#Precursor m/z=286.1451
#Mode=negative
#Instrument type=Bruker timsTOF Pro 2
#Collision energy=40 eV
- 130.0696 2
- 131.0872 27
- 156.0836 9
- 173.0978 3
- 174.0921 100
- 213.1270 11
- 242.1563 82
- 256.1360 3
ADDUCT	[M-H]-
FORMULA	C17H21NO3
RDBE	8
GROUPS	carboxylic acid; amide; benzene ring; pyrrolidine
SMILES	CC1(C(=O)O)CCN(C(=O)c2ccc3c(c2)CCCC3)C1
